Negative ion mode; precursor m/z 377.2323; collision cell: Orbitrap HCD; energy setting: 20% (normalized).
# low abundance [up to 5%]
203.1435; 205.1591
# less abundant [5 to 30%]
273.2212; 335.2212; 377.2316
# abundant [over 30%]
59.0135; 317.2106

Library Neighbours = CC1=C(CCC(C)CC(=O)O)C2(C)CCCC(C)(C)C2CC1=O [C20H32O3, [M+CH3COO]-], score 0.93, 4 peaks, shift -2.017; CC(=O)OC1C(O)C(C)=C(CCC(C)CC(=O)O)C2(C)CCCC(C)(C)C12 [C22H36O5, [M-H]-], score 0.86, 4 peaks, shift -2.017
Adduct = [M-H]-
Neutral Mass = 378.2406
Formula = C22H34O5
Smiles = C1CCC(C)(C)C2C(OC(C)=O)C(=O)C(C)=C(CCC(C)CC(=O)O)C12C
